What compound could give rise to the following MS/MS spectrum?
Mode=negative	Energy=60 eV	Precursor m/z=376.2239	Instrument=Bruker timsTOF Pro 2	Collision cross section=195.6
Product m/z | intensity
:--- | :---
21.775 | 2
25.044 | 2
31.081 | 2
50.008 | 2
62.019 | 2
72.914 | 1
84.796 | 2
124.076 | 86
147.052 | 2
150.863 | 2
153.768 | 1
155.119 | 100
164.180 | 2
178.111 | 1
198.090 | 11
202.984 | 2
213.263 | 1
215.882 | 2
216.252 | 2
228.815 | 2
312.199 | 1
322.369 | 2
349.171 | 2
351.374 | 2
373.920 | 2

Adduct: [M+HCOO]-
Formula: C19H29N3O2
Smiles: CNC(=O)C1CCC(NC(=O)NC(c2ccccc2)C(C)C)CC1
